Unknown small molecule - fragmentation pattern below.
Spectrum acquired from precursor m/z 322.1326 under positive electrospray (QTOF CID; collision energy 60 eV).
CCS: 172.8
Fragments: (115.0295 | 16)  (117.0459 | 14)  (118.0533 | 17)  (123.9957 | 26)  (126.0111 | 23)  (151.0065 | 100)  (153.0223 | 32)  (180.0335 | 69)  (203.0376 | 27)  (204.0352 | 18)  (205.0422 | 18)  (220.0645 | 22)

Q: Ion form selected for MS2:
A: [M+H]+
Q: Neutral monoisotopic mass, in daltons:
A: 321.1244
Q: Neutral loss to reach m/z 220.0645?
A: C5H10O2
Q: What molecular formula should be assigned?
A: C16H20ClN3O2
Q: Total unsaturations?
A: 8
Q: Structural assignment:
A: Cc1c(Cl)cnc(N2CCCC2C2COCCC2O)c1C#N
